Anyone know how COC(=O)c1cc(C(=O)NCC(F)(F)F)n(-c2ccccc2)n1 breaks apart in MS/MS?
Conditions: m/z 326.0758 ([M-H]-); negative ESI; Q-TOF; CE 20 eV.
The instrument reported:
103.995;15%
116.051;100%
124.002;23%
201.067;53%
210.033;4%
266.057;2%
286.063;78%
326.075;15%
CCS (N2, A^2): 173.0
